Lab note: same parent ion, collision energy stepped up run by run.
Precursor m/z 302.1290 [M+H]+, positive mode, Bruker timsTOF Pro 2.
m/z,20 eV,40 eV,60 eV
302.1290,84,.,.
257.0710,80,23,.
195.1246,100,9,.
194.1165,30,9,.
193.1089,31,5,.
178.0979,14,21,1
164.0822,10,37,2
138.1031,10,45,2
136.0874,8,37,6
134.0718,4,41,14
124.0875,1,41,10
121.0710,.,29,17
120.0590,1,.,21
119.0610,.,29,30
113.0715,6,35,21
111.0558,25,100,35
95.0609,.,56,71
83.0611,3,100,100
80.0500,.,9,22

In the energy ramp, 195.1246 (C9H15N4O+) starts as the base peak and 83.0611 (C4H7N2+) ends as it.
Q: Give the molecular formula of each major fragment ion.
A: 257.0710 C9H13N4O3S+; 195.1246 C9H15N4O+; 193.1089 C9H13N4O+; 178.0979 C9H12N3O+; 164.0822 C8H10N3O+; 138.1031 C7H12N3+; 136.0874 C7H10N3+; 134.0718 C7H8N3+
Q: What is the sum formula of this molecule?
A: C11H19N5O3S
Q: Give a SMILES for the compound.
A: CCNS(=O)(=O)NC1CC(=O)N(C)C1c1ccnn1C
